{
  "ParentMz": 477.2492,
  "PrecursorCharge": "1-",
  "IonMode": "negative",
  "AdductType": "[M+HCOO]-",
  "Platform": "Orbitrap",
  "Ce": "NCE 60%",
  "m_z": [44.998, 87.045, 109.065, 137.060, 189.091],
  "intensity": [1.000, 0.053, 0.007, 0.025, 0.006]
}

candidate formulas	C25H36O6 (-0.4 ppm), C21H40F4S2 (+0.6 ppm), C16H38F2N6OS2 (-1.5 ppm); 40 CHNOPSFCl formulas within 5 ppm
formula	C25H36O6
fragments	87.045 C4H7O2-, 44.998 CHO2-
class	Lipids and lipid-like molecules > Steroids and steroid derivatives > Hydroxysteroids
smiles	CCCC(=O)OC1(C(=O)CO)CCC2C3CCC4=CC(=O)CCC4(C)C3C(O)CC21C
name	hydrocortisone butyrate
